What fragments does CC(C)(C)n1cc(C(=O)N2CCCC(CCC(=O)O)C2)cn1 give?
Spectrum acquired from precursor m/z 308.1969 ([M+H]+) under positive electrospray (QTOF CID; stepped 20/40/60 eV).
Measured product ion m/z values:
peaks = [(95.0246,100,"C4H3N2O+"),(96.0812,21,"C6H10N+"),(140.1078,27,"C8H14NO+"),(151.0871,49,"C8H11N2O+"),(158.1181,8,"C8H16NO2+"),(252.1348,10,"C12H18N3O3+"),(308.1974,82,"C16H26N3O3+")]
CCS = 176.2
